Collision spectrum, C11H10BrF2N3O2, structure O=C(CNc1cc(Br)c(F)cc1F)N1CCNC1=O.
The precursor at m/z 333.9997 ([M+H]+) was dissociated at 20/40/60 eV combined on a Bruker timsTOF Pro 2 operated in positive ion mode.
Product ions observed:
tall (> 30 %):
87.0560 [C3H7N2O+] 127.0510 [C5H7N2O2+] 219.9577 [C7H5BrF2N+]
medium (5–30 %):
99.0560 [C4H7N2O+] 121.0331 140.0314 [C7H4F2N+] 141.0390 [C7H5F2N+] 172.9402 [C6H3BrF+] 334.0002 [C11H11BrF2N3O2+]
short (≤ 5 %):
94.0219
